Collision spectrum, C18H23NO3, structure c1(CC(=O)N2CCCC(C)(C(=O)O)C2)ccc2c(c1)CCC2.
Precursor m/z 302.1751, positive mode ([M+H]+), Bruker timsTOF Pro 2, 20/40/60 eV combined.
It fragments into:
302.175  1.00 [C18H24NO3+]
284.165  0.09 [C18H22NO2+]
256.170  0.60 [C17H22NO+]
144.103  0.38 [C7H14NO2+]
131.087  0.94 [C10H11+]
129.071  0.07 [C10H9+]
126.092  0.07 [C7H12NO+]
116.063  0.15 [C9H8+]
115.055  0.08 [C9H7+]
98.097  0.85 [C6H12N+]
91.055  0.22 [C7H7+]
